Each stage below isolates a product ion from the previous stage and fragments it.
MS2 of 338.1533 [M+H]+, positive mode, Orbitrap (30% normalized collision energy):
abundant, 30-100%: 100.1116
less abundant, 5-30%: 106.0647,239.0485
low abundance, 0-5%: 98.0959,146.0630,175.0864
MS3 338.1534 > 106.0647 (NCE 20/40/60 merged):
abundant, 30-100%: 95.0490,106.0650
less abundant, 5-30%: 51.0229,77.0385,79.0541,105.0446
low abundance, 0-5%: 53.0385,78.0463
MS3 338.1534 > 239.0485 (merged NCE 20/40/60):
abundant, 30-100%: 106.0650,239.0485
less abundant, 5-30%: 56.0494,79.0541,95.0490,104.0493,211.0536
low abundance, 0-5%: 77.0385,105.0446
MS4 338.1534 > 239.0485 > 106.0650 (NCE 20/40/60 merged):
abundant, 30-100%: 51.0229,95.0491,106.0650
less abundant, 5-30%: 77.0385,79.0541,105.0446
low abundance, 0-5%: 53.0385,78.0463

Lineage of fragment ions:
C16H24N3O3S+ -(C9H16N2O3S)-> C7H8N+
C16H24N3O3S+ -(C6H13N)-> C10H11N2O3S+ -(C3H3NO3S)-> C7H8N+
FORMULA	C16H23N3O3S
SMILES	CC1CCN(S(=O)(=O)NC2CCN(c3ccccc3)C2=O)CC1
